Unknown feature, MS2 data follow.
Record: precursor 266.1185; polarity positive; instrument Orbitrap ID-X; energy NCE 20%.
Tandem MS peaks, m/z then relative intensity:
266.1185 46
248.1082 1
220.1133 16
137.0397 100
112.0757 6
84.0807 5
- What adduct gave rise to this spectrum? [M+H]+
- What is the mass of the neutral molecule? 265.1114
- m/z 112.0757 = C6H10NO+
- State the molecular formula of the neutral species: C14H16FNO3
- Unsaturation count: 7
- Propose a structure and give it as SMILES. Cc1ccc(C(=O)N2CCC(C)(C(=O)O)C2)c(F)c1
